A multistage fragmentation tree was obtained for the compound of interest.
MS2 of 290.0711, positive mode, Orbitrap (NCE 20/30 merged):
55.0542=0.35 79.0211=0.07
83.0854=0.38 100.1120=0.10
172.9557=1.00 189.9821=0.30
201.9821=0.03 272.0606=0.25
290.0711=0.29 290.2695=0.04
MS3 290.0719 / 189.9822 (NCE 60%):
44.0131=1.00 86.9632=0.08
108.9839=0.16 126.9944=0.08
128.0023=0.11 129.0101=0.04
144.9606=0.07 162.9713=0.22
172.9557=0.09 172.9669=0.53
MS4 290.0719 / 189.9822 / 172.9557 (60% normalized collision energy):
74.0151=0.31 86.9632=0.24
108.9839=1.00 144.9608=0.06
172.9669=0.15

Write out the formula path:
C13H18Cl2NO2+, minus C6H12O gives C7H6Cl2NO+, minus H3N gives C7H3Cl2O+
adduct: [M+H]+
formula: C13H17Cl2NO2
smiles: CC(C)CC(CO)NC(=O)c1cc(Cl)cc(Cl)c1
